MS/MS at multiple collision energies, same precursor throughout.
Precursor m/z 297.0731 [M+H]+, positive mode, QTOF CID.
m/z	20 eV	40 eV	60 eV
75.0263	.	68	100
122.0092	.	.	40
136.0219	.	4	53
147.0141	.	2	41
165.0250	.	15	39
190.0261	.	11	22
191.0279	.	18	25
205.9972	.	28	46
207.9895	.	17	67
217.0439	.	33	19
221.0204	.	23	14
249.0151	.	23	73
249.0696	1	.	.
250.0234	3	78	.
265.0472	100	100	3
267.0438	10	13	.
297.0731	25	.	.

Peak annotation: 265.0472 C12H13N2OS2+, 250.0234 C11H10N2OS2+, 249.0151 C11H9N2OS2+, 221.0204 C10H9N2S2+, 217.0439 C11H9N2OS+, 207.9895 C9H6NOS2+, 205.9972 C9H6N2S2+, 191.0279 C9H7N2OS+
Which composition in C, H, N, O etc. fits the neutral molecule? C13H16N2O2S2
Compound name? 11-(2-methoxyethyl)-10-(methylsulfanyl)-7-thia-9,11-diazatricyclo[6.4.0.0,2,6]dodeca-1(8),2(6),9-trien-12-one
Translate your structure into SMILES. COCCn1c(SC)nc2sc3c(c2c1=O)CCC3
